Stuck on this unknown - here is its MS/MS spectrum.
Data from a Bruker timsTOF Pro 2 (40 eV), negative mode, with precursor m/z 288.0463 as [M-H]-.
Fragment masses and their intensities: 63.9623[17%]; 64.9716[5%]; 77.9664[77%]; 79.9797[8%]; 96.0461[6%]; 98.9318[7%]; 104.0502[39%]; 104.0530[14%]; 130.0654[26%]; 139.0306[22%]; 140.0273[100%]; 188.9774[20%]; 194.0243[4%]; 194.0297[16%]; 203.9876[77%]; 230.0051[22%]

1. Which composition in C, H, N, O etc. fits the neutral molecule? C12H16ClNO3S
2. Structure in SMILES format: C1C(CO)CC1NS(=O)(=O)c1cc(C)ccc1Cl
